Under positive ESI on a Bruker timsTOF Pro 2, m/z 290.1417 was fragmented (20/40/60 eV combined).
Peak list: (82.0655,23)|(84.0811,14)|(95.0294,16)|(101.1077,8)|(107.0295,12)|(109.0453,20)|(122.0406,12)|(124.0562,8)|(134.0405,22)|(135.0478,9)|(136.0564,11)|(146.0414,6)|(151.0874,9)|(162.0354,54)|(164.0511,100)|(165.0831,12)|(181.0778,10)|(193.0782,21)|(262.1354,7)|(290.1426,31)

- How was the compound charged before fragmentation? [M+H]+
- If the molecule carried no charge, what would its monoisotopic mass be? 289.1339
- The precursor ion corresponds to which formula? C14H17FN5O+
- Which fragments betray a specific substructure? 109.0453 = fluorobenzyl
- Formula: C14H16FN5O
- What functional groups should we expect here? amide; primary amine; benzene ring; pyrrolidine; aryl fluoride
- What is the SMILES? NCC1CCN(C(=O)c2cn(-c3ccc(F)cc3)nn2)C1
